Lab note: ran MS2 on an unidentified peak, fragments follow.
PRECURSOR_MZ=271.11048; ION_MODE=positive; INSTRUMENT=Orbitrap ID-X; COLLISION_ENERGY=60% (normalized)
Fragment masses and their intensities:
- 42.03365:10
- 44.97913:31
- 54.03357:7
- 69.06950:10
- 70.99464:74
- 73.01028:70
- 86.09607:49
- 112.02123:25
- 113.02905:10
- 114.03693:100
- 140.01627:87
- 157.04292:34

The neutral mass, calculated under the [M+H]+ assumption, is 271.11048 - 1.0073 = 270.1032 Da.
Only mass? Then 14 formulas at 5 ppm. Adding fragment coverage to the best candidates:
C7H19ClN6OS +0.9 ppm, 71%
C10H20F2N2S2 -1.5 ppm, 71%
C12H18N2O3S -2.3 ppm, 100%
C12H21ClF2S +4.2 ppm, 36%
The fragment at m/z 140.01627 argues against C10H20F2N2S2, since only C12H18N2O3S gives a fit, namely C6H6NOS+.
Fragment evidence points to C12H18N2O3S; deviation -2.3 ppm, 5 rings plus double bonds.
Top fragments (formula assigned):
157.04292 C6H9N2OS+, loss of C6H10O2
140.01627 C6H6NOS+, loss of C6H13NO2
114.03693 C5H8NS+, loss of C7H11NO3
113.02905 C5H7NS+, loss of C7H12NO3
112.02123 C5H6NS+, loss of C7H13NO3
86.09607 C5H12N+, loss of C7H7NO3S
69.06950 C5H9+, loss of C7H10N2O3S
Fragmentation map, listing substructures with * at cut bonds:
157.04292 *NC(=O)c1sc(C)nc1C
140.01627 *C(=O)c1sc(C)nc1C
114.03693 *c1sc(C)nc1C
113.02905 *c1sc(C)nc1C
The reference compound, Cc1nc(C)c(C(=O)NC(C)(C(=O)O)C(C)C)s1, has the formula C12H18N2O3S.
